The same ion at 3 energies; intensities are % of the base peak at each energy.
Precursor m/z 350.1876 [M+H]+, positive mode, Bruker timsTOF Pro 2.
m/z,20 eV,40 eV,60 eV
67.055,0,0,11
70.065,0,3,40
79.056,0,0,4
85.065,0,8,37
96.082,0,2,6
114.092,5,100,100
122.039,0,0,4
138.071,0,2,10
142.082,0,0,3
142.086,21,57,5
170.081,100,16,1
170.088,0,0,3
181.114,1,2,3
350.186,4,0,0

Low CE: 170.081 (C8H12NO3+) most intense. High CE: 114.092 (C6H12NO+) most intense.
FRAGMENTS	170.081 C8H12NO3+; 142.086 C7H12NO2+; 114.092 C6H12NO+; 85.065 C5H9O+; 70.065 C4H8N+; 67.055 C5H7+
FORMULA	C18H24FN3O3
SMILES	O=C(CN1CCCCC(O)C1=O)N1CCN(c2ccc(F)cc2)CC1
